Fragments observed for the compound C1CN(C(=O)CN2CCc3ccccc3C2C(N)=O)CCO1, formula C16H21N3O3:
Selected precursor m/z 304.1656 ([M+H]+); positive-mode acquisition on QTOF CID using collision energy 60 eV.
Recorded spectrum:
strong:
100.076 [C5H10NO+], 115.055 [C9H7+], 117.070 [C9H9+], 132.081 [C9H10N+], 144.081 [C10H10N+], 145.089 [C10H11N+]
medium:
116.062 [C9H8+], 146.097 [C10H12N+]
